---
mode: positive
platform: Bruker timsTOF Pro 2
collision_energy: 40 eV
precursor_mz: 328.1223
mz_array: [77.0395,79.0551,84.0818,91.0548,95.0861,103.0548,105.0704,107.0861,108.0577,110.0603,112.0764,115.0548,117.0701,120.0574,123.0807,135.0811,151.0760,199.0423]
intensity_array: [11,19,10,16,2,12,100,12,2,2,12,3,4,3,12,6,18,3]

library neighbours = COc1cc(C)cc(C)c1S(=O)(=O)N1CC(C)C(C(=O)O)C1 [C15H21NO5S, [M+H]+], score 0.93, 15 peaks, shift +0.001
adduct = [M+H]+
neutral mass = 327.1140
candidate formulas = C10H16F3N5O4 (-1.3 ppm), C15H21NO5S (+3.0 ppm), C11H12F3N9 (-5.4 ppm); 46 CHNOPSFCl formulas within 10 ppm
formula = C15H21NO5S
fragments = 123.0807 C8H11O+; 105.0704 C8H9+; 91.0548 C7H7+
rdbe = 6
smiles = OC(=O)C1CC(N(C)S(=O)(=O)c2c(C)cc(C)cc2OC)C1
